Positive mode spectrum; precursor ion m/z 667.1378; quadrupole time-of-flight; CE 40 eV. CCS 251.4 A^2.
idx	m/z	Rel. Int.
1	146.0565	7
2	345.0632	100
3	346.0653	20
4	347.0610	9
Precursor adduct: [2M+Na]+
Chemical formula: C13H14N4O4S
Translate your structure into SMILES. COC(=O)c1ccc(S(=O)(=O)N2CCCn3ncnc32)cc1
